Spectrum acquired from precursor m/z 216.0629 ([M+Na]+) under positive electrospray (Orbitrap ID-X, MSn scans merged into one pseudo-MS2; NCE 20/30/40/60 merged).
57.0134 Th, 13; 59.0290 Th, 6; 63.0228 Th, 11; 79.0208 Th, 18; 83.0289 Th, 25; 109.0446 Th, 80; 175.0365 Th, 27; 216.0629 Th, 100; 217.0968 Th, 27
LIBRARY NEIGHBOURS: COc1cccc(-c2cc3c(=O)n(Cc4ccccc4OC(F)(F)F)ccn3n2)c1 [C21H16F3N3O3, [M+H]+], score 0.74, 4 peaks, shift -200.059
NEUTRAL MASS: 193.0739
CANDIDATE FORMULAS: C8H13F2NS (0.0 ppm), C10H11NO3 (-1.1 ppm), C5H12ClN5O (+3.3 ppm)
FORMULA: C10H11NO3
NAME: 2-(2-acetamidophenyl)acetic acid
SMILES: CC(=O)Nc1ccccc1CC(=O)O
